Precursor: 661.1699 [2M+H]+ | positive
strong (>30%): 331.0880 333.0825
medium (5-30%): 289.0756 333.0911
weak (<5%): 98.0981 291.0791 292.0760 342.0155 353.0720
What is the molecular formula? C14H19ClN2O3S
Sum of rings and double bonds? 6
Structure, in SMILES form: CC(=O)N1CCC(CNS(=O)(=O)c2cccc(Cl)c2)CC1
Instrument: Bruker timsTOF Pro 2
Energy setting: 40 eV
CCS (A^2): 240.9
